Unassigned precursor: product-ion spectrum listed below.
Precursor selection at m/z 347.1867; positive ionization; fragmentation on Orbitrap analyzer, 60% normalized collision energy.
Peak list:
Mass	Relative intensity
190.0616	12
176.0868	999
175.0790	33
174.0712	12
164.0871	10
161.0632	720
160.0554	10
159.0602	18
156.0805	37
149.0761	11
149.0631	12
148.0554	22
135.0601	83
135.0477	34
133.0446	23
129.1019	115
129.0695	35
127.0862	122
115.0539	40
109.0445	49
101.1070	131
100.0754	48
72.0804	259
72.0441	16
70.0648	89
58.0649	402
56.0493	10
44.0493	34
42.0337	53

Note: [M+H]+ assumed; M = 347.1867 - 1.0073 = 346.1794 Da.
Elemental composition C18H23FN4O2 (-3.1 ppm, RDBE 9), picked from 23 formulas within 5 ppm.
Observed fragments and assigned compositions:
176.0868 C11H11FN+, loss of C7H13N3O2
161.0632 C10H8FN+, loss of C8H16N3O2
129.1019 C6H13N2O+, loss of C12H11FN2O
127.0862 C6H11N2O+, loss of C12H13FN2O
101.1070 C5H13N2+, loss of C13H11FN2O2
72.0804 C4H10N+, loss of C14H14FN3O2
58.0649 C3H8N+, loss of C15H16FN3O2
Hence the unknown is CC1CN(C(=O)NCCc2cn(C)c3cc(F)ccc23)CC(=O)N1C, corresponding to C18H23FN4O2.
